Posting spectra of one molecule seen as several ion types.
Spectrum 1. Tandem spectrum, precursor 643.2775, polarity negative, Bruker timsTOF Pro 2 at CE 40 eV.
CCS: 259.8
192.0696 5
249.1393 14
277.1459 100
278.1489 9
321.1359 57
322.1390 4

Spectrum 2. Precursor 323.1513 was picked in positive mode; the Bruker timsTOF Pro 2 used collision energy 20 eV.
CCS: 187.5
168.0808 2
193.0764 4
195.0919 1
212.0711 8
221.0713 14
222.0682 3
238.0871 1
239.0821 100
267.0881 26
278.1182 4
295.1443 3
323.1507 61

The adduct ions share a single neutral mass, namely 322.1424 from 643.2775 as [2M-H]-; 322.1440 from 323.1513 as [M+H]+.
Determine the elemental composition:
C18H18N4O2
Annotated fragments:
from the [2M-H]- precursor, 321.1359 C18H17N4O2-, 277.1459 C17H17N4-
Identify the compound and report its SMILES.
CC(C)(C)n1cc(C=Cc2cc(C(=O)O)c3ccccc3n2)nn1
